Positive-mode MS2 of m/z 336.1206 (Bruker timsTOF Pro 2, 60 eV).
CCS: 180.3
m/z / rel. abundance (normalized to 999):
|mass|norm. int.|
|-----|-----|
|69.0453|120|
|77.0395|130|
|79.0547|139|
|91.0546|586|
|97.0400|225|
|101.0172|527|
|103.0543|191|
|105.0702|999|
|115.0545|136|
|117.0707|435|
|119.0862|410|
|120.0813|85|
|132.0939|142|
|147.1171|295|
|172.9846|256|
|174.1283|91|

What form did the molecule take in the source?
[M+H]+
Neutral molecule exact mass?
335.1126
Annotated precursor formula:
C16H22N3OS2+
Fragment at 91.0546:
C7H7+
What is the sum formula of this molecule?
C16H21N3OS2
Structure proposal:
Cc1nnc(SCC(=O)NCCc2ccc(C(C)C)cc2)s1
